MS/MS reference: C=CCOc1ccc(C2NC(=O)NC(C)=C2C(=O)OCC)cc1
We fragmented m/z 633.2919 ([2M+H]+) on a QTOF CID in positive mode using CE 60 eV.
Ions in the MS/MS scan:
162.0921; 35 C10H12NO+ | 183.0786; 16 | 187.0760; 87 C12H11O2+ | 188.0740; 19 | 191.1071; 26 C12H15O2+ | 200.1075; 95 C13H14NO+ | 228.1025; 100 C14H14NO2+ | 274.1440; 18 C16H20NO3+
Collision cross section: 259.4
